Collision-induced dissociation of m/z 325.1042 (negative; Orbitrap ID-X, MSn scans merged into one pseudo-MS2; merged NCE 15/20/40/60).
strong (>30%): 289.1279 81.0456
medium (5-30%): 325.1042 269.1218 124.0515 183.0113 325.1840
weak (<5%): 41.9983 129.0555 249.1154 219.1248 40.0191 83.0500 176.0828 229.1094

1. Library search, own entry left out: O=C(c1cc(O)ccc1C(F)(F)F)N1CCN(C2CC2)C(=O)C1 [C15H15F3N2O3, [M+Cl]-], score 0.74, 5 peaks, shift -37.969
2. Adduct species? [M+Cl]-
3. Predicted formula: C12H17F3N4O
4. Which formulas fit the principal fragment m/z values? 289.1279 C12H16F3N4O-, 269.1218 C12H15F2N4O-, 249.1154 C12H14FN4O-, 124.0515 C5H6N3O-, 81.0456 C4H5N2-, 41.9983 CNO-
5. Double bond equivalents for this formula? 5
6. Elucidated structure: Cc1ncc(C(=O)NC2CCN(CC(F)(F)F)CC2)[nH]1
